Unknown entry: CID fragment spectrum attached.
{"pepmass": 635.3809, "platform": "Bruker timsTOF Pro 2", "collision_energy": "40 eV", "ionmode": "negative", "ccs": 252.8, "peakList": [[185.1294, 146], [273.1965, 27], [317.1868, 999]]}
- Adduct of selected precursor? [2M-H]-
- Which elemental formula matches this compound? C18H26N2O3
- DBE: 7
- Which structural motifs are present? carboxylic acid; amide; tertiary amine; benzene ring
- Name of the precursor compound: 2-[4-(3-phenylpropanoyl)-1,4-diazepan-1-yl]butanoic acid
- Structural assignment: c1ccccc1CCC(=O)N1CCCN(C(CC)C(=O)O)CC1
